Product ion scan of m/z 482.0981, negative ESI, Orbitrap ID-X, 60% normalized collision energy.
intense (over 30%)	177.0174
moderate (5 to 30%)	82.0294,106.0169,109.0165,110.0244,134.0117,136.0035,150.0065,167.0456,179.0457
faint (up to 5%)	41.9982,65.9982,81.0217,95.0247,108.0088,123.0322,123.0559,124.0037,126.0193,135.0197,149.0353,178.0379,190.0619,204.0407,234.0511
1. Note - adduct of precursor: [M-H]-
2. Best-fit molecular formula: C24H19F2N3O4S
3. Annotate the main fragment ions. 134.0117 C6H2N2O2-, 123.0559 C6H7N2O-, 123.0322 C6H5NO2-, 110.0244 C5H4NO2-, 109.0165 C5H3NO2-, 106.0169 C5H2N2O-, 82.0294 C4H4NO-, 41.9982 CNO-
4. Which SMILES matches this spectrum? O=C1c2c(O)c(=O)ccn2N(C2c3ccccc3SCc3c2ccc(F)c3F)C2COCCN12
5. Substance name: Baloxavir
